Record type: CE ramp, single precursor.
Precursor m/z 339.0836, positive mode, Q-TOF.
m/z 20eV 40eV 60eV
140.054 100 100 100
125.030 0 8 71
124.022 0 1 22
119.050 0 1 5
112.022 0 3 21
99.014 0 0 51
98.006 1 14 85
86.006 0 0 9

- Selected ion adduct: [M+H]+
- Fragmentation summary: 140.054 C7H10NS+; 125.030 C6H7NS+; 124.022 C6H6NS+; 112.022 C5H6NS+
- Identify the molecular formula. C15H18N2O3S2
- SMILES: O1CCc2cc(S(=O)(=O)NC(C)(CC)c3nccs3)ccc21
